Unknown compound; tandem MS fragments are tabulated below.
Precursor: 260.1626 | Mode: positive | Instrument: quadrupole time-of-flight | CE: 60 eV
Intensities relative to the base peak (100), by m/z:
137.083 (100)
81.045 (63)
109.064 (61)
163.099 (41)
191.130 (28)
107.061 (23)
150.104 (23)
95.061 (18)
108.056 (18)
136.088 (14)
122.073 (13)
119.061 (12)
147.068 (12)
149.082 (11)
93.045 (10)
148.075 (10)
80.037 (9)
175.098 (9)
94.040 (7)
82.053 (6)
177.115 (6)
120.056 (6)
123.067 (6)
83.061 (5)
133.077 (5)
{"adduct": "[M+H]+", "formula": "C12H17N7", "rdbe": "8", "smiles": "CNc1cc(N2CCCC(n3ccnn3)C2)ncn1"}
